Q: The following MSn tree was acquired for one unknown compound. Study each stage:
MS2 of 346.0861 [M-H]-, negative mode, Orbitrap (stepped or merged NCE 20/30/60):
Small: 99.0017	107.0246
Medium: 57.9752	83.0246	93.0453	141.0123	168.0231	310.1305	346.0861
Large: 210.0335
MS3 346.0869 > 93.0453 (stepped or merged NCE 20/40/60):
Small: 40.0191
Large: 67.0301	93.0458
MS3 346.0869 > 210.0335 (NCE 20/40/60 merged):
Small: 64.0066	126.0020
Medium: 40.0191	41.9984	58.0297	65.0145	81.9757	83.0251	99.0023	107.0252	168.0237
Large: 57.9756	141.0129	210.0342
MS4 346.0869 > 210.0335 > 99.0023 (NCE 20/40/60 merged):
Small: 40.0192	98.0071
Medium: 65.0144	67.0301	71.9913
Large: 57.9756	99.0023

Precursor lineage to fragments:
C16H16N3O4S- -(C8H8O2)-> C8H8N3O2S- -(C5H5NO2)-> C3H3N2S-
formula: C16H17N3O4S
smiles: COc1ccc2c(c1)OCCN(C(=O)c1csc(NC(C)=O)n1)C2
